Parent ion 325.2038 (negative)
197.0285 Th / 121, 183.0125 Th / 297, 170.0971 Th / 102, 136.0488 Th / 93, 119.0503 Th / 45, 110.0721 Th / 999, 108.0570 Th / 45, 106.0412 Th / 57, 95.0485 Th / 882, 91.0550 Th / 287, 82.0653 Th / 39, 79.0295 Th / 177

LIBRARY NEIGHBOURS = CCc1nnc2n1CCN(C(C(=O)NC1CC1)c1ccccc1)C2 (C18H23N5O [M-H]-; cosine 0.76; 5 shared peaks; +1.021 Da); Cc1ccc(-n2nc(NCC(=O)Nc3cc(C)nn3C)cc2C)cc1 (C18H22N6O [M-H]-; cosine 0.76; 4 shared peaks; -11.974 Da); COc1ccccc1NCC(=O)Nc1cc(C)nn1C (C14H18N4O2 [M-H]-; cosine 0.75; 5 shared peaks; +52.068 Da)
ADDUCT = [M-H]-
NEUTRAL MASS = 326.2107
FORMULA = C19H26N4O
SMILES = Cc1cnn(C)c1NC(=O)N1CCC(C)(C)C(c2ccccc2)C1
NAME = N-(1,4-dimethyl-1H-pyrazol-5-yl)-4,4-dimethyl-3-phenylpiperidine-1-carboxamide
INSTRUMENT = Bruker timsTOF Pro 2
COLLISION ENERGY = 60 eV
CCS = 186.4
